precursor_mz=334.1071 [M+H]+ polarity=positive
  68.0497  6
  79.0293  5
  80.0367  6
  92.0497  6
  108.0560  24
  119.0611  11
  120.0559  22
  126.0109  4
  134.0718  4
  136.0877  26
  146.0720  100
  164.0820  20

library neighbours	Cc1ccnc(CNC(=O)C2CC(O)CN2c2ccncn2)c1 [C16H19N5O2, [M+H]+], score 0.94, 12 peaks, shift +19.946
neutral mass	333.0993
formula	C15H16ClN5O2
fragments	164.0820 C8H10N3O+; 146.0720 C8H8N3+; 136.0877 C7H10N3+; 120.0559 C6H6N3+; 108.0560 C5H6N3+
smiles	N(Cc1ccc(Cl)cn1)C(=O)C1CC(O)CN1c1ccncn1
instrument	Bruker timsTOF Pro 2
collision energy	60 eV
ccs	181.1
